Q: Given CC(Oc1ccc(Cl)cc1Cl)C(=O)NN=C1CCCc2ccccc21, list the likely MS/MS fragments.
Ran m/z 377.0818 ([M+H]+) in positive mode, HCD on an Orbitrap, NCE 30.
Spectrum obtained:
187.1230 100
144.0808 34
100.0756 19
216.1259 18
215.1180 14
145.0886 10
143.0730 9
187.0867 7
